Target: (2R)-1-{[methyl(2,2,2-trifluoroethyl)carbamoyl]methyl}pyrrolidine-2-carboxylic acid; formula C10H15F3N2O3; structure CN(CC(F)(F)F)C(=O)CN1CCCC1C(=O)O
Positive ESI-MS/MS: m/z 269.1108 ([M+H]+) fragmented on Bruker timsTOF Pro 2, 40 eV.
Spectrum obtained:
- major, >30%: 128.071	100.077	82.065	70.065
- moderate, 5-30%: 223.106	154.048
- minor, <5%: 166.085	112.038
